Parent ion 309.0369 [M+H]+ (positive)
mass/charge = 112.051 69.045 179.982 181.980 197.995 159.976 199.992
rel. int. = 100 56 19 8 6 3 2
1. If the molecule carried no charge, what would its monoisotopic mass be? 308.0288
2. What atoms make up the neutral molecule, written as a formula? C10H8ClF3N4O2
3. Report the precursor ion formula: C10H9ClF3N4O2+
4. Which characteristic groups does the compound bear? pyridine; trifluoromethyl; aryl chloride
5. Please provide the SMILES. Cn1nc(Cn2cc(C(F)(F)F)cc(Cl)c2=O)[nH]c1=O
6. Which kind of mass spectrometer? Bruker timsTOF Pro 2
7. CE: 60 eV
8. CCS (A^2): 164.3
